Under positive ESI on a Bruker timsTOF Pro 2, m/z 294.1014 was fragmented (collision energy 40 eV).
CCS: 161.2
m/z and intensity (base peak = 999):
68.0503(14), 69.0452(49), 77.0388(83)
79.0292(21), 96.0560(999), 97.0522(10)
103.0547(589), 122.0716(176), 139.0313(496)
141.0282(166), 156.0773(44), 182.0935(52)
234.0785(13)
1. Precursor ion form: [M+H]+
2. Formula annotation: C14H16ClN3O2
3. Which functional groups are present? ester; methoxy; aniline nitrogen; benzene ring; pyrazole; aryl chloride
4. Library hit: methyl 2-(3-{[1-(2-chlorophenyl)ethyl]amino}-1H-pyrazol-1-yl)acetate
5. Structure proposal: COC(=O)Cn1ccc(NC(C)c2ccccc2Cl)n1
